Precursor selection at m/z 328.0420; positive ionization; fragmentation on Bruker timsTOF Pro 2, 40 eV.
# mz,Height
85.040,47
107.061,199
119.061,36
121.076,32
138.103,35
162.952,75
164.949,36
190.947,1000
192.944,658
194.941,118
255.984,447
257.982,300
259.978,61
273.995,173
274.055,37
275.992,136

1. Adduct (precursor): [M+H]+
2. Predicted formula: C14H12Cl2FN3O
3. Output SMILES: O=C(Nc1nccn1CC1CC1)c1cc(F)c(Cl)cc1Cl
